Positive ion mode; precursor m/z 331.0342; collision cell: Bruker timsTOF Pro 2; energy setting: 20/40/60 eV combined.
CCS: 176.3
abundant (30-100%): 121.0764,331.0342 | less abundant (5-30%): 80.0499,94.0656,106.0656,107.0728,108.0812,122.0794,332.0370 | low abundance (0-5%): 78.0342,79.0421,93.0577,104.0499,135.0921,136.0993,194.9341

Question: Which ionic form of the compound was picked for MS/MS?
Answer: [M+H]+
Question: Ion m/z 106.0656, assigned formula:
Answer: C7H8N+
Question: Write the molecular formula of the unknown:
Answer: C13H15ClN2O2S2
Question: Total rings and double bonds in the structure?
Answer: 7
Question: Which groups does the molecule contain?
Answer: sulfonamide; pyridine; thiophene; aryl chloride
Question: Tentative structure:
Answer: Cc1cc(S(=O)(=O)N(C)C(C)c2cccnc2)sc1Cl
